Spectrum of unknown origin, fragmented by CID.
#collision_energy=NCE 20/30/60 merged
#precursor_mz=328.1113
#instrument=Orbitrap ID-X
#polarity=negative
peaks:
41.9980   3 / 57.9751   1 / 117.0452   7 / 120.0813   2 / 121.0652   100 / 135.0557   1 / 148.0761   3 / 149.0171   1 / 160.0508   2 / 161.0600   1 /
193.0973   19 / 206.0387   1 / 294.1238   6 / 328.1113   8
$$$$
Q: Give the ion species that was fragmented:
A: [M-H]-
Q: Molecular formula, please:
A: C17H19N3O2S
Q: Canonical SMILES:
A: N(C(=S)NNC(=O)COc1cc(C)ccc1C)c1ccccc1
